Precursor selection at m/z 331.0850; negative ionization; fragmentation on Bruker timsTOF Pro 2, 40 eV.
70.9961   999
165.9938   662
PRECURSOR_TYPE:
[M-H]-
Candidate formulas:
C13H15F3N4OS (+1.2 ppm), C11H19ClF2N2O5 (-8.4 ppm), C12H23ClFO5P (-9.9 ppm); 80 CHNOPSFCl formulas within 10 ppm
What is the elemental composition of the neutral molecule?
C13H15F3N4OS
Fragment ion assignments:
165.9938 C5H3F3NS-
Any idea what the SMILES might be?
Cc1nc(C(F)(F)F)sc1C(=O)NCc1ccn(C(C)C)n1
